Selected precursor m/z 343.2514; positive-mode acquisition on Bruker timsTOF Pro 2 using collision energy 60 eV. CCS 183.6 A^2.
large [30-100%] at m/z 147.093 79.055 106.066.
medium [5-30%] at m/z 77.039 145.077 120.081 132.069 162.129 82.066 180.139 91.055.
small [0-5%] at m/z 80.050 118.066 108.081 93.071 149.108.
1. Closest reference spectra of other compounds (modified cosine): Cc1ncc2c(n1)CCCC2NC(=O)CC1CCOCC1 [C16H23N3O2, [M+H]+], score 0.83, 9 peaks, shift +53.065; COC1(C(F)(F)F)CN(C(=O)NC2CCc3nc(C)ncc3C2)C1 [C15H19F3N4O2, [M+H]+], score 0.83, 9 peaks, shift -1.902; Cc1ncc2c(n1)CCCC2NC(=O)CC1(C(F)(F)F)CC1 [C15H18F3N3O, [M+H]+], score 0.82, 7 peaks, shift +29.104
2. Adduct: [M+H]+
3. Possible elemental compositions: C19H35ClN2O (+1.0 ppm), C10H31FN10S (+1.0 ppm), C20H30N4O (+6.3 ppm), C10H28F2N10O (+7.5 ppm); 12 CHNOPSFCl formulas within 10 ppm
4. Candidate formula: C20H30N4O
5. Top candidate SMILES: Cc1ncc2c(n1)CCCC2NC(=O)C1CCCC1C1CCNCC1
